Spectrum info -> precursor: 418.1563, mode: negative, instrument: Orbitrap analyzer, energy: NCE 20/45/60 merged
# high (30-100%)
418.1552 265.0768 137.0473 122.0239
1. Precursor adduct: [M-H]-
2. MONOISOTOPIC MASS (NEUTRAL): 419.1645
3. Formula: C24H22FN3O3
4. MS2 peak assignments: 137.0473 C7H7NO2-
5. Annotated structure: COc1ccc(OC)c(NC(=O)CCc2c(-c3ccc(F)cc3)nc3ccccn23)c1
